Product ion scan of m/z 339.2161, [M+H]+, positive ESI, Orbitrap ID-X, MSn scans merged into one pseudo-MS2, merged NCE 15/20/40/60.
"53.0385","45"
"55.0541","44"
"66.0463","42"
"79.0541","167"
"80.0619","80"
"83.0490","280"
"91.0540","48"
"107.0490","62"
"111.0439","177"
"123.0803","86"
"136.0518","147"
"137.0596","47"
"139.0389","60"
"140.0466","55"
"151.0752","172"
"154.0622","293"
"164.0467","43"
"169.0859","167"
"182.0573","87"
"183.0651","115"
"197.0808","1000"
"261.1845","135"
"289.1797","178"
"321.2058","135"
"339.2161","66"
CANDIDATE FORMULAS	C13H23FN10 (-0.9 ppm), C19H30O5 (-1.5 ppm), C12H27FN6O4 (+3.1 ppm), C20H34S2 (-4.0 ppm), C16H31FO6 (-4.9 ppm); 12 CHNOPSFCl formulas within 5 ppm
FORMULA	C19H30O5
NAME	idebenone
SMILES	C1(OC)=C(OC)C(=O)C(CCCCCCCCCCO)=C(C)C1=O
